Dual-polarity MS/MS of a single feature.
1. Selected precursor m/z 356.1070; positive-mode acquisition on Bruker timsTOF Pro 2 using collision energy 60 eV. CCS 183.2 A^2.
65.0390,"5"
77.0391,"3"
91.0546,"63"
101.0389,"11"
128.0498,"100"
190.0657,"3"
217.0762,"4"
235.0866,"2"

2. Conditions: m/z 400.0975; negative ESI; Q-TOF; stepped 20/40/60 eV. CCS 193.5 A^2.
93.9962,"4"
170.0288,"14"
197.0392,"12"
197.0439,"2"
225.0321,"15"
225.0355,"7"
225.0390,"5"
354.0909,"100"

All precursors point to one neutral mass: 355.0997 from 356.1070 as [M+H]+, 355.0993 from 400.0975 as [M+HCOO]-.
Formula: C18H17N3O3S
Fragments: from the [M+HCOO]- precursor, 354.0909 C18H16N3O3S-, 197.0392 C8H9N2O2S-, 170.0288 C7H8NO2S-, 93.9962 CH4NO2S-
Smiles: CNS(=O)(=O)c1cccc(CNC(=O)c2ccc3ccccc3n2)c1
